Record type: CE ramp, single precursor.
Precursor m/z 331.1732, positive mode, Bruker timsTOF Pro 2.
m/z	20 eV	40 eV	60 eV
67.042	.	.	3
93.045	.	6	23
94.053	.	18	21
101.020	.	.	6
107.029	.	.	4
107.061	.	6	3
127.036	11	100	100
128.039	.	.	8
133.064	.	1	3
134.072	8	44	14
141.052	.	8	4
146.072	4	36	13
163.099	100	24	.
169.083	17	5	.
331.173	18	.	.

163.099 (C8H11N4+) is most intense at low collision energy but is overtaken by 127.036 (C7H5F2+) at high collision energy.
{"adduct": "[M+H]+", "fragments": "169.083 C10H11F2+, 163.099 C8H11N4+, 146.072 C8H8N3+, 134.072 C7H8N3+, 127.036 C7H5F2+", "formula": "C18H20F2N4", "smiles": "c1ccn2c(CCNC(c3ccc(F)c(F)c3)C(C)C)nnc2c1"}
